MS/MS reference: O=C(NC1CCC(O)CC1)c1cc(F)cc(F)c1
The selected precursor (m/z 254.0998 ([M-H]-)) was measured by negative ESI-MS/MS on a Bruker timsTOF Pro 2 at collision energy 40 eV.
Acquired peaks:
73.008 0.148 C6H-
73.011 0.029
93.014 1.000 C6H2F-
113.021 0.957 C6H3F2-
